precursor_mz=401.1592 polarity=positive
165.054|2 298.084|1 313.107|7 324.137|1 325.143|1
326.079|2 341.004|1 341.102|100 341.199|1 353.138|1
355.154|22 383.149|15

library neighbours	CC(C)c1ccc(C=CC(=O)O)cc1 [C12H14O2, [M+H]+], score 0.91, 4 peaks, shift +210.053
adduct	[M+H]+
formula	C22H24O7
class	Tannins
np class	Shikimates and Phenylpropanoids; Lignans
name	Heteroclitin G
smiles	c12c(cc3c(c1OC)OCO3)C(O)C1(C)C(C)CC3=CC(OC)=C(OC)C(=O)C321
instrument	Orbitrap ID-X
collision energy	NCE 20%
